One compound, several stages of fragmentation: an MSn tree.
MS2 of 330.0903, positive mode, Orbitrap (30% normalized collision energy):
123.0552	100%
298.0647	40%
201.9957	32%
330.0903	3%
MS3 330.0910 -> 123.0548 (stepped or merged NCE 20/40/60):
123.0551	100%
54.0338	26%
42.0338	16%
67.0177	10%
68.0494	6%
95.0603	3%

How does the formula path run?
C16H16N3O3S+ -(C10H9NO2S)-> C6H7N2O+
Q: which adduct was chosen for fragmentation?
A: [M+H]+
Q: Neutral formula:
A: C16H15N3O3S
Q: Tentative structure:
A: COC(=O)c1sc2ccccc2c1NC(=O)c1c(C)cnn1C
